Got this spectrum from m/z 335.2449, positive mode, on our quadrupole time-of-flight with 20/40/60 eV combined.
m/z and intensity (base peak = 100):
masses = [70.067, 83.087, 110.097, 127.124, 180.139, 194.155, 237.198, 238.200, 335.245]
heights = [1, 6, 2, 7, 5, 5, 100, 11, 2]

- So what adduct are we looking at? [M+H]+
- Give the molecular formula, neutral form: C18H30N4O2
- Please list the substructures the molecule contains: amide; tertiary amine; piperidine
- SMILES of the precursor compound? C(C)(c1nnc(CC)o1)N1CCC(NC(=O)C2CCCCC2)CC1
